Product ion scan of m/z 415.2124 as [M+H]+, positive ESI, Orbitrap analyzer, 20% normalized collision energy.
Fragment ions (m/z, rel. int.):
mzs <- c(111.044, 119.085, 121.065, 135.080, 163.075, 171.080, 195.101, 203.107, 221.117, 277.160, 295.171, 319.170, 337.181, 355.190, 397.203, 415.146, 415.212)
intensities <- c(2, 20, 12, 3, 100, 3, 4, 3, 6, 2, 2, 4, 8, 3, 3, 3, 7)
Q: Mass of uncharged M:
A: 414.2042
Q: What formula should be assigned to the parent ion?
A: C24H31O6+
Q: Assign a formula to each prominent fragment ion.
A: 355.190 C22H27O4+, 337.181 C22H25O3+, 319.170 C22H23O2+, 221.117 C13H17O3+, 195.101 C11H15O3+, 163.075 C10H11O2+, 121.065 C8H9O+, 119.085 C9H11+
Q: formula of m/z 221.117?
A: C13H17O3+
Q: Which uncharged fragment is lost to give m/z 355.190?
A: C2H4O2
Q: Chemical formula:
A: C24H30O6
Q: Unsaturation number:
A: 10
Q: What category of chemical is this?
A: Steroid lactones
Q: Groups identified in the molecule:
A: ester, lactone, ketone, methoxy, epoxide, steroid-type tetracycle
Q: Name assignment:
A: Eplerenone
Q: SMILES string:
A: COC(=O)C1CC2=CC(=O)CCC2(C)C23OC2CC2(C)C(CCC24CCC(=O)O4)C13
